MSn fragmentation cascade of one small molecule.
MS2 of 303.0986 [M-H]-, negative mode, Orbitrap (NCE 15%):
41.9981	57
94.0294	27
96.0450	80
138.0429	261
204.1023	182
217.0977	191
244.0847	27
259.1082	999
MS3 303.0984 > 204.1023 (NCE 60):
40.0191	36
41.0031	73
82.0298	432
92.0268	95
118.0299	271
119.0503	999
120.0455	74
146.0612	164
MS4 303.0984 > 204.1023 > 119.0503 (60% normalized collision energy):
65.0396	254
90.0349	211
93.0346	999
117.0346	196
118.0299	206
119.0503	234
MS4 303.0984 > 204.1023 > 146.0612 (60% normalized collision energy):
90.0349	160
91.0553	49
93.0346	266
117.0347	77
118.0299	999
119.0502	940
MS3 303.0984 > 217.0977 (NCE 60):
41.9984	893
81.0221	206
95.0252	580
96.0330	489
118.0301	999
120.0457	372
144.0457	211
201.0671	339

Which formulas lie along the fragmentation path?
C15H15N2O5- -(C3H2O3)-> C12H13N2O2-
{"formula": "C15H16N2O5", "smiles": "COc1ccc(C(NC(=O)Cc2cc(C)on2)C(=O)O)cc1"}
